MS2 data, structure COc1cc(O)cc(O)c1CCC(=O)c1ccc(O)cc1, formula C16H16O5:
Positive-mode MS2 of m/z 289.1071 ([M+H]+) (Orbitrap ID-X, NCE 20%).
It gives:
153.0546 100 C8H9O3+
149.0597 33 C9H9O2+
141.0546 6 C7H9O3+
